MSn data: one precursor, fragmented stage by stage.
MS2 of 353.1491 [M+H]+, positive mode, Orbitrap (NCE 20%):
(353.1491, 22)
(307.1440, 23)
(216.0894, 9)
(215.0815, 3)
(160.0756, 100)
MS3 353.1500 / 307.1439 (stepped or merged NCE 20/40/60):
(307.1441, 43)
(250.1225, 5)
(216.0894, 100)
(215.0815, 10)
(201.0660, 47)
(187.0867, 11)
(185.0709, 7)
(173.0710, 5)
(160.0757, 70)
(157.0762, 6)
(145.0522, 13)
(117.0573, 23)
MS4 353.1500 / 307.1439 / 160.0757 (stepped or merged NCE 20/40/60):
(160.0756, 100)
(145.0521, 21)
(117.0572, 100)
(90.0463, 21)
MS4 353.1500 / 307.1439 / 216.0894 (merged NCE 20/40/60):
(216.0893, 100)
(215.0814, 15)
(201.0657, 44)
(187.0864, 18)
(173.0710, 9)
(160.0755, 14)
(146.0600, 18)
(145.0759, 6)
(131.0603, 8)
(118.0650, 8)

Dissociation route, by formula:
C20H21N2O4+, minus CH2O2 gives C19H19N2O2+, minus C9H9NO gives C10H10NO+
C20H21N2O4+, minus CH2O2 gives C19H19N2O2+, minus C7H7 gives C12H12N2O2+
1. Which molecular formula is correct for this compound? C20H20N2O4
2. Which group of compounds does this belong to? Amino acids, peptides, and analogues
3. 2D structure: COc1ccc2c(ccn2CC(=O)NC(Cc2ccccc2)C(=O)O)c1
